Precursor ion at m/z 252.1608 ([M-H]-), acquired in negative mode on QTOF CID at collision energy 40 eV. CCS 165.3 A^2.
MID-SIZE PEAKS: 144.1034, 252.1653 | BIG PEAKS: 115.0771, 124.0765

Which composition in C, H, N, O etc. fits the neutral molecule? C14H23NO3
SMILES: CCC(CC)(CNC(=O)C1CC=CCC1)C(=O)O
